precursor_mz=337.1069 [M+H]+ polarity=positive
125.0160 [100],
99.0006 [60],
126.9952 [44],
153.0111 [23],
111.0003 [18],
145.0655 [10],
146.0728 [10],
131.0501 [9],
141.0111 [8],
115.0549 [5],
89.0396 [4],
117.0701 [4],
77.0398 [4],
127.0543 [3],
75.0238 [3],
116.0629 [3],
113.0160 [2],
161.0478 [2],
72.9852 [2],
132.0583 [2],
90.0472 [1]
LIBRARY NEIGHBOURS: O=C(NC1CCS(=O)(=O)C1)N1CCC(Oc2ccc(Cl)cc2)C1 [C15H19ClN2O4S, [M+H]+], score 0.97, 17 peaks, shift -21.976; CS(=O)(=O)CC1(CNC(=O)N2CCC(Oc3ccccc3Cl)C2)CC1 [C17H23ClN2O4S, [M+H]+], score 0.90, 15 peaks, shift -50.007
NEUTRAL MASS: 336.0989
CANDIDATE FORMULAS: C16H12F4N4 (-0.6 ppm), C15H17ClN4O3 (+2.1 ppm), C11H22ClFO8 (+2.7 ppm), C10H15ClF2N8O (-8.7 ppm); 92 CHNOPSFCl formulas within 10 ppm
FORMULA: C15H17ClN4O3
PRECURSOR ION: C15H18ClN4O3+
SMILES: Cc1nc(CNC(=O)N2CCC(Oc3ccc(Cl)cc3)C2)no1
INSTRUMENT: Bruker timsTOF Pro 2
COLLISION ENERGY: 60 eV
CCS: 182.7
